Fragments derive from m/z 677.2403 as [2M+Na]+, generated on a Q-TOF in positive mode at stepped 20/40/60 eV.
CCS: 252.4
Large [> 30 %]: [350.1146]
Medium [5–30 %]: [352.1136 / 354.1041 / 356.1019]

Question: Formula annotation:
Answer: C14H21N3O4S
Question: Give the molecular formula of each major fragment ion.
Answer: 350.1146 C14H21N3NaO4S+
